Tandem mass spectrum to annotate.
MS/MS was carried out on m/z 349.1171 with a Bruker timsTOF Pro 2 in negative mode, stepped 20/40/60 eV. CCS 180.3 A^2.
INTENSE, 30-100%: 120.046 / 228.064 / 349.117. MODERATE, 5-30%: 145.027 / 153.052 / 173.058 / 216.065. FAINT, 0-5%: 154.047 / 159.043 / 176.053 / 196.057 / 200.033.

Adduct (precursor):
[M-H]-
Which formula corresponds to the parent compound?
C18H17F3N2O2
Inferred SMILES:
O=C(CCNC(=O)c1ccccc1)NCc1cccc(C(F)(F)F)c1
Compound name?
3-(phenylformamido)-N-{[3-(trifluoromethyl)phenyl]methyl}propanamide
